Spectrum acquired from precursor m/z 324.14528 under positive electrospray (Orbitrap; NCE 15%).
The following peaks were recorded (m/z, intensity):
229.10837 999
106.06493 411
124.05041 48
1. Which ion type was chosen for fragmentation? [M+H]+
2. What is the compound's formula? C17H17N5O2
3. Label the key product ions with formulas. 229.10837 C12H13N4O+; 124.05041 C5H6N3O+; 106.06493 C7H8N+
4. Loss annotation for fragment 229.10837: C5H5NO
5. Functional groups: urea; benzene ring; pyridine; pyrazole
6. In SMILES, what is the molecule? Cc1cn[nH]c1NC(=O)Nc1ccc(Cn2ccccc2=O)cc1
